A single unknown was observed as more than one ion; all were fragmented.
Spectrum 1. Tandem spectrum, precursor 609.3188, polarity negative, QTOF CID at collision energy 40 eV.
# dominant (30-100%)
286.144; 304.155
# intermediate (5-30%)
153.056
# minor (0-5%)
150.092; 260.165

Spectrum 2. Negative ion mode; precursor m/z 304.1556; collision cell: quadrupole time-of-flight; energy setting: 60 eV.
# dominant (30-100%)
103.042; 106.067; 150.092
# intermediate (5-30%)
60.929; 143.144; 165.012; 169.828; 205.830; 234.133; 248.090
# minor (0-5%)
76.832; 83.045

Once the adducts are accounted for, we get 305.1630 from 609.3188 as [2M-H]-; 305.1629 from 304.1556 as [M-H]-.
1. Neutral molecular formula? C17H23NO4
2. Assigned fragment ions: from the [M-H]- precursor, 106.067 C7H8N-
3. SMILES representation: CCOCc1cccc(NC(=O)C2CCC(C(=O)O)CC2)c1
